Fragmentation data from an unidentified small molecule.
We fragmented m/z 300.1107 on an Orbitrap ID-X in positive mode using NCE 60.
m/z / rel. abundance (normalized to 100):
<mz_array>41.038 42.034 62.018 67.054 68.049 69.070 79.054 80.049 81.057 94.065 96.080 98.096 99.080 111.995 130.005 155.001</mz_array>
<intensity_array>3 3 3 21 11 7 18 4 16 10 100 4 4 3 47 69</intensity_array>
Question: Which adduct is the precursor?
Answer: [M+H]+
Question: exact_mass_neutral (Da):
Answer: 299.1037
Question: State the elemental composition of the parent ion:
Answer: C13H19ClN3O3+
Question: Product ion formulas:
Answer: 155.001 C6H4ClN2O+, 96.080 C6H10N+, 81.057 C5H7N+, 79.054 C6H7+, 67.054 C5H7+
Question: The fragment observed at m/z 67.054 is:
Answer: C5H7+
Question: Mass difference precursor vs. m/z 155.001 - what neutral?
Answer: C7H15NO2
Question: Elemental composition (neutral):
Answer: C13H18ClN3O3
Question: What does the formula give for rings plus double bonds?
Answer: 6
Question: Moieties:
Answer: alcohol; methoxy; urea; pyridine; piperidine; aryl chloride
Question: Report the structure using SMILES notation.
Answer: c1nc(NC(=O)N2CCC(O)(COC)CC2)ccc1Cl
